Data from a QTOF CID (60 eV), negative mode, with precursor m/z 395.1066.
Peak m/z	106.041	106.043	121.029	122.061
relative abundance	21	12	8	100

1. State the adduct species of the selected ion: [M+HCOO]-
2. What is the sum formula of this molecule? C17H16F2N2O4
3. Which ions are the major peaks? 122.061 C7H8NO-, 121.029 C7H5O2-, 106.041 C7H6O-
4. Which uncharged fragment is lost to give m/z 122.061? C11H9F2NO5
5. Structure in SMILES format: O=C(NCc1ccc2c(c1)OCO2)NCc1ccccc1OC(F)F
